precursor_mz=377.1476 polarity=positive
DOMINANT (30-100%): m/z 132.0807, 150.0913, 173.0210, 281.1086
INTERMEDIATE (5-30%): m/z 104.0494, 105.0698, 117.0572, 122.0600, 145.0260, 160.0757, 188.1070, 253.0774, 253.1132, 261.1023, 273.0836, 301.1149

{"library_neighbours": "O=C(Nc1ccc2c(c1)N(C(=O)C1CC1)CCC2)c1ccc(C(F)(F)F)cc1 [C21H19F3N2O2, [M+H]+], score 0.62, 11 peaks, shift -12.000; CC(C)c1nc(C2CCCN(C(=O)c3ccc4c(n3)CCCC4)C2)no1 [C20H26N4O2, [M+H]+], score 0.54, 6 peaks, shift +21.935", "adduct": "[M+H]+", "candidate_formulas": "C20H19F3N2O2 (+1.2 ppm), C16H29N2O2PS2 (-1.3 ppm), C17H20F4N2O3 (-1.8 ppm), C17H23ClF6 (+2.9 ppm), C18H24N4OS2 (+3.1 ppm); 57 CHNOPSFCl formulas within 5 ppm", "formula": "C20H19F3N2O2", "rdbe": "11", "smiles": "CCC(=O)N1CCCc2ccc(NC(=O)c3ccccc3C(F)(F)F)cc21", "instrument": "Orbitrap ID-X", "collision_energy": "NCE 60"}
